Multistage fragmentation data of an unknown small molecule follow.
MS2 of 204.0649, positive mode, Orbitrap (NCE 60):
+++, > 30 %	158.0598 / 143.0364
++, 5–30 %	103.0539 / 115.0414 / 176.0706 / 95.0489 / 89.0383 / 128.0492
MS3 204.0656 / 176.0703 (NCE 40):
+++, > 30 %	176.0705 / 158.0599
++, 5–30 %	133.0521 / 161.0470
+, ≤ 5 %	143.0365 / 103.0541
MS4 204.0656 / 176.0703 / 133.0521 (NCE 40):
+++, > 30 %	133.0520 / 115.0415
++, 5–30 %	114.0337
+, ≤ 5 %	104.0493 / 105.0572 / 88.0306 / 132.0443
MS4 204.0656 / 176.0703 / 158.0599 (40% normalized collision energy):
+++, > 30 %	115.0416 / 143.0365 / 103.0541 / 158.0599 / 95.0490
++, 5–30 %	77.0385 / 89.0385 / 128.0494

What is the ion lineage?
C11H10NO3+, minus CO gives C10H10NO2+, minus C2H3O gives C8H7NO+
C11H10NO3+, minus CO gives C10H10NO2+, minus H2O gives C10H8NO+
1. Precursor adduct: [M+H]+
2. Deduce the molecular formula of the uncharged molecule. C11H9NO3
3. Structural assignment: COc1ccc2nc(C(=O)O)ccc2c1
4. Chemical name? 6-methoxyquinoline-2-carboxylic Acid
